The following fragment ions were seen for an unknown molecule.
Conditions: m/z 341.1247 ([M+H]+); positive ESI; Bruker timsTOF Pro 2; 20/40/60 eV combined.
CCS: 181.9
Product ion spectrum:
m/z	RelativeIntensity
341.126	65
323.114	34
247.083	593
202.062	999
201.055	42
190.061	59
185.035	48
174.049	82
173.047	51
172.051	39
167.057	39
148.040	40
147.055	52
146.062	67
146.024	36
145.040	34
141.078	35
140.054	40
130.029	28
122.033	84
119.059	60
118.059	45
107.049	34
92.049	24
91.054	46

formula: C17H16N4O4
smiles: O(Cc1ccoc1C(=O)Nc1ccn(CC(N)=O)n1)c1ccccc1
name: N-[1-(carbamoylmethyl)-1H-pyrazol-3-yl]-3-(phenoxymethyl)furan-2-carboxamide
